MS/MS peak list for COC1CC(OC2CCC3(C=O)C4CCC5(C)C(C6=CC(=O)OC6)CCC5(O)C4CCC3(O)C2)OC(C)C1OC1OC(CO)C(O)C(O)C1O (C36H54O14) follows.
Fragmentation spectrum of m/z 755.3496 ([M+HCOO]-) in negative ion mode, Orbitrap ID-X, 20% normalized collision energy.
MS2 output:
m/z=71.013 | RelativeIntensity=13 | ion=C3H3O2-; m/z=101.024 | RelativeIntensity=14 | ion=C4H5O3-; m/z=113.024 | RelativeIntensity=11 | ion=C5H5O3-; m/z=161.045 | RelativeIntensity=100 | ion=C6H9O5-; m/z=247.081 | RelativeIntensity=48 | ion=C10H15O7-; m/z=273.096 | RelativeIntensity=12 | ion=C12H17O7-; m/z=385.200 | RelativeIntensity=40 | ion=C23H29O5-; m/z=709.342 | RelativeIntensity=32 | ion=C36H53O14-; m/z=755.343 | RelativeIntensity=11
